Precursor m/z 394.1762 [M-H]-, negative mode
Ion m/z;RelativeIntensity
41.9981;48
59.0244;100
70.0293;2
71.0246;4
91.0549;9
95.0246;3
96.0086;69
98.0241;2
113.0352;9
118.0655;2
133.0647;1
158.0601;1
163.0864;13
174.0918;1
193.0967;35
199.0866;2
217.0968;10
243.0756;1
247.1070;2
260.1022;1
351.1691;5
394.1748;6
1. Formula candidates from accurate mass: C23H26FN3S (+0.8 ppm), C13H24F3N9S (+1.8 ppm), C21H28F2NO2P (+2.3 ppm), C22H25N3O4 (-2.6 ppm), C16H30ClF4NO3 (-3.9 ppm); 41 CHNOPSFCl formulas within 5 ppm
2. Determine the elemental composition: C22H25N3O4
3. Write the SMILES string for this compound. c1(CC(CO)NC(=O)CC2NC(=O)N(CCc3ccccc3)C2=O)ccccc1
4. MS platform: Orbitrap ID-X, MSn scans merged into one pseudo-MS2
5. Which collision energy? stepped or merged NCE 20/30/40/60
